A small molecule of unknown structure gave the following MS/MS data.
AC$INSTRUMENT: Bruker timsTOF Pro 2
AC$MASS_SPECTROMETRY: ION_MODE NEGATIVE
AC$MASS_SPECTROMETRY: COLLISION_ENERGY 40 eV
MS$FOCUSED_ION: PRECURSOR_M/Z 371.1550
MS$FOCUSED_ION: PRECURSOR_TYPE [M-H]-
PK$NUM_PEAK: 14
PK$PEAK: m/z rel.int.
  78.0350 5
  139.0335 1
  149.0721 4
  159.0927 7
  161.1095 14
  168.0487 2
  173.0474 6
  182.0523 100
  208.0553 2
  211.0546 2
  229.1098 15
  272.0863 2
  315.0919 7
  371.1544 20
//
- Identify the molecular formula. C19H24N4O2S
- Structure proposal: CC1(C)CN(C(=O)Nc2ncc(C3CCOCC3)s2)C1c1ccncc1
